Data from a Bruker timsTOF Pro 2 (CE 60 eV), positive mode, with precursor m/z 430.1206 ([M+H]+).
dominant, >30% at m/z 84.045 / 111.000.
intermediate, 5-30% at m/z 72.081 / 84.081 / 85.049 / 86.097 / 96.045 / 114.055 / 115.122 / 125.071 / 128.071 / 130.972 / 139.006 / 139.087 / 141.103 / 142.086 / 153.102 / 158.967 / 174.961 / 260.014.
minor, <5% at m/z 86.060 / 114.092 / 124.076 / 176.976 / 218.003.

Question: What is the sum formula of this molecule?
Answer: C18H24ClN3O5S
Question: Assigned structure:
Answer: O=S(=O)(c1ccccc1Cl)N1CCOC(C(=O)N2CCCN(CC)C(=O)C2)C1
